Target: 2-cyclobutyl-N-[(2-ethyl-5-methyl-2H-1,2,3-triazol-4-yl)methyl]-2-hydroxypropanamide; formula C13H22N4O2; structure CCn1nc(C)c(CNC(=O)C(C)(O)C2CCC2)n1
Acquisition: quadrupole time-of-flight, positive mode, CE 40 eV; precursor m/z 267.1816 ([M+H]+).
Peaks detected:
abundant: m/z 96.0561 / 124.0878
less abundant: m/z 81.0704
low abundance: m/z 79.0547
Collision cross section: 163.4
